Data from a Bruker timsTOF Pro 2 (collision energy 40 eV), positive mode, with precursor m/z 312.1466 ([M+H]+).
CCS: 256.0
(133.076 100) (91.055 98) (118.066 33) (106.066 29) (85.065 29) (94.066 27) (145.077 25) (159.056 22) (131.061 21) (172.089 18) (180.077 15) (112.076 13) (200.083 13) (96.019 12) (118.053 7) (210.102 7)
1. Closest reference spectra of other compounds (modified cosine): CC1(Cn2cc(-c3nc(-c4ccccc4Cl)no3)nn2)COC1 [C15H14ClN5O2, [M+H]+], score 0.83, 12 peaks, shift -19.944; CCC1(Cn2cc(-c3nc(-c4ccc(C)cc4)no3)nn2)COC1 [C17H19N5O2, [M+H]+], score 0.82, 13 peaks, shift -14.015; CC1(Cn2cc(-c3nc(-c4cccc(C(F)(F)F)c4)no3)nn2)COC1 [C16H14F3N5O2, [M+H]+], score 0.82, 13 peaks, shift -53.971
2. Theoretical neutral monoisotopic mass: 311.1382
3. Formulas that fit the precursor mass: C8H19ClFN9O (+2.6 ppm), C16H17N5O2 (+3.5 ppm), C13H21N5O2S (-7.3 ppm); 28 CHNOPSFCl formulas within 10 ppm
4. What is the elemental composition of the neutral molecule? C16H17N5O2
5. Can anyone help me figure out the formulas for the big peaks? 159.056 C9H7N2O+, 133.076 C8H9N2+, 131.061 C8H7N2+, 118.053 C7H6N2+, 91.055 C7H7+, 85.065 C5H9O+
6. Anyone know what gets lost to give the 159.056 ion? C7H11N3O
7. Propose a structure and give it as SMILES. Cc1ccc(-c2noc(-c3cn(CC4(C)COC4)nn3)n2)cc1
